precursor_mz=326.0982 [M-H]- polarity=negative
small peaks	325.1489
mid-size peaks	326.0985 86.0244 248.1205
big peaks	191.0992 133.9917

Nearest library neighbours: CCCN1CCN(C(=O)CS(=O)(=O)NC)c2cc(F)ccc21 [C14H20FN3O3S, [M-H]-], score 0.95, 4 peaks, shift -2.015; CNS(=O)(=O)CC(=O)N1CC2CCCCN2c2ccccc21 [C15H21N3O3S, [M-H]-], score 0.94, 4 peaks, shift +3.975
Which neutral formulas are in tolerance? C8H17F4N3O6 (+0.4 ppm), C14H18FN3O3S (+0.6 ppm), C15H11F2N7 (+3.3 ppm), C7H18F4N5O3P (-8.8 ppm); 58 CHNOPSFCl formulas within 10 ppm
Which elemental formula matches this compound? C14H18FN3O3S
Assigned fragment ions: 191.0992 C11H12FN2-, 133.9917 C3H4NO3S-
Resolved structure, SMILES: CNS(=O)(=O)CC(=O)N1CCN(C2CC2)c2ccc(F)cc21
Instrument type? Bruker timsTOF Pro 2
Collision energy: 20 eV
Collision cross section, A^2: 173.2
